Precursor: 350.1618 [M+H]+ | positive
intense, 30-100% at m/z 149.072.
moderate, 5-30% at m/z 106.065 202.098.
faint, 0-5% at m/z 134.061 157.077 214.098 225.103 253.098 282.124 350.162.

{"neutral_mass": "349.1539", "candidate_formulas": "C19H19N5O2 (+1.9 ppm), C18H24ClN3O2 (-3.4 ppm), C10H26Cl2FN7O (-4.2 ppm), C12H24N5O5P (+8.6 ppm); 55 CHNOPSFCl formulas within 10 ppm", "formula": "C19H19N5O2", "fragments": "202.098 C11H12N3O+; 149.072 C8H9N2O+; 106.065 C7H8N+", "groups": "amide; urea; benzene ring; pyrazole", "smiles": "NC(=O)Nc1ccc(CNC(=O)C(c2ccccc2)n2cccn2)cc1", "name": "N-{[4-(carbamoylamino)phenyl]methyl}-2-phenyl-2-(1H-pyrazol-1-yl)acetamide", "instrument": "Bruker timsTOF Pro 2", "collision_energy": "20 eV", "ccs": "178.6"}
